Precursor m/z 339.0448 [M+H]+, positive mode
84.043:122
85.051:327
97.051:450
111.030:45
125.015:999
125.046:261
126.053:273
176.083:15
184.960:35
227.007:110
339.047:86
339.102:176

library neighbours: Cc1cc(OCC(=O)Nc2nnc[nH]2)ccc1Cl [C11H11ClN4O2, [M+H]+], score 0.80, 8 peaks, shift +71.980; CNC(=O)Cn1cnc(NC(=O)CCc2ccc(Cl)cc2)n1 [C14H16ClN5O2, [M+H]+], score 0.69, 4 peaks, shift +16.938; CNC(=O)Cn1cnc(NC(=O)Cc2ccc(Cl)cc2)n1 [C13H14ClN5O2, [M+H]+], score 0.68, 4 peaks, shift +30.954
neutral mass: 338.0378
formula: C13H15BrN4O2
fragments: 126.053 C4H6N4O+, 125.046 C4H5N4O+, 97.051 C3H5N4+, 85.051 C2H5N4+, 84.043 C2H4N4+
instrument: Orbitrap ID-X
collision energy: NCE 30
